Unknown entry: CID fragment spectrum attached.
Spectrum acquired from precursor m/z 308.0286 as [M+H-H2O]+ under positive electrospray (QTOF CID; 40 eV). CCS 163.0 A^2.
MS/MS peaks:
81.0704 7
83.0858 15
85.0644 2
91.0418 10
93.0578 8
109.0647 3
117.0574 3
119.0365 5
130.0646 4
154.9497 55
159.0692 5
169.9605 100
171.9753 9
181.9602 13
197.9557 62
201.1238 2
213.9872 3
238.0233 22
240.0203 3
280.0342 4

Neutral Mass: 325.0314
Precursor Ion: C14H15BrNO2+
Fragments: 197.9557 C7H5BrNO+, 169.9605 C6H5BrN+, 154.9497 C6H4Br+
Formula: C14H16BrNO3
Rdbe: 7
Groups: carboxylic acid; amide; benzene ring; aryl bromide
Smiles: O=C(CC1(C(=O)O)CCCC1)Nc1cccc(Br)c1
Name: 1-{[(3-bromophenyl)carbamoyl]methyl}cyclopentane-1-carboxylic acid
